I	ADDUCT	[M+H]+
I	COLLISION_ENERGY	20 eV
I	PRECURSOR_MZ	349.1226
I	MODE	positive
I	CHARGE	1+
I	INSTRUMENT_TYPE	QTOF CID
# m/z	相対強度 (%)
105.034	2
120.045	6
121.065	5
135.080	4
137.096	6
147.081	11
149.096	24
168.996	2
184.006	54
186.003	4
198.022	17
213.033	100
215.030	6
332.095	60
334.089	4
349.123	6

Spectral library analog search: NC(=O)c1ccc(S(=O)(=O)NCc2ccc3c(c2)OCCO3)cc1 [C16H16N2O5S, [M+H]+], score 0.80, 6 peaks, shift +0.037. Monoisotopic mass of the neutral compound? 348.1144. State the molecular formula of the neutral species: C17H20N2O4S. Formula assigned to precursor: C17H21N2O4S+. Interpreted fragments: 332.095 C17H18NO4S+; 198.022 C8H8NO3S+; 184.006 C7H6NO3S+; 149.096 C10H13O+; 147.081 C10H11O+. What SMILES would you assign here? CCOc1ccc(CNS(=O)(=O)c2ccc(C(N)=O)cc2)cc1C.
